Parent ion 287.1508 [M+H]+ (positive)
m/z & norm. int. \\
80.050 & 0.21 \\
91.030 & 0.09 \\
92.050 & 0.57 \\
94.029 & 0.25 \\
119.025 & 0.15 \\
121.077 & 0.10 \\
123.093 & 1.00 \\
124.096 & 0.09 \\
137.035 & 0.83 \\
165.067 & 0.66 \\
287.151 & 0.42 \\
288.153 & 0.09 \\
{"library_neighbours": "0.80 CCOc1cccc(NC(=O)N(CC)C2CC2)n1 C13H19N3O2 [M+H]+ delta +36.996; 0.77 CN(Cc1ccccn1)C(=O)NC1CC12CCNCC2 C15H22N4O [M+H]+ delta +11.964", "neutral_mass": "286.1430", "formula": "C15H18N4O2", "fragments": "165.067 C8H9N2O2+; 137.035 C6H5N2O2+; 123.093 C7H11N2+", "smiles": "CCOc1cccc(NC(=O)N(C)Cc2ccncc2)n1", "instrument": "Bruker timsTOF Pro 2", "collision_energy": "20/40/60 eV combined", "ccs": "168.5"}
